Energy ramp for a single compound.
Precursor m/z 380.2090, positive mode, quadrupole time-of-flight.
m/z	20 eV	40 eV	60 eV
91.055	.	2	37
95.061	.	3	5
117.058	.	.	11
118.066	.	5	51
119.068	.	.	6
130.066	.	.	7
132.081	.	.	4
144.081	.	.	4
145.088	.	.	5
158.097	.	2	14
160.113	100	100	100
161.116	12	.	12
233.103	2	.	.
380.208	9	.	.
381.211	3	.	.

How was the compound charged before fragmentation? [M+H]+. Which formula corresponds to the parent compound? C21H25N5O2. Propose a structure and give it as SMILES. Cc1cnn(Cc2cc(C(=O)N(C)Cc3ccccc3N3CCCC3)no2)c1.
